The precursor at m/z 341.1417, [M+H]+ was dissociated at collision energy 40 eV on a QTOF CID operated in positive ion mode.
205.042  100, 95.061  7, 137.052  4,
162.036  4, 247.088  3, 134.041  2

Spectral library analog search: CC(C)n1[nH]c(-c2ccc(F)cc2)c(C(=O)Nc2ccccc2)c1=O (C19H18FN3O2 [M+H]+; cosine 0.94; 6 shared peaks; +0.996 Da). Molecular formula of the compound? C18H17FN4O2. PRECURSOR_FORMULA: C18H18FN4O2+. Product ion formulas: 247.088 C13H12FN2O2+, 205.042 C10H6FN2O2+, 162.036 C9H5FNO+, 95.061 C5H7N2+. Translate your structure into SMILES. CC(C)n1[nH]c(-c2ccc(F)cc2)c(C(=O)Nc2ccccn2)c1=O.
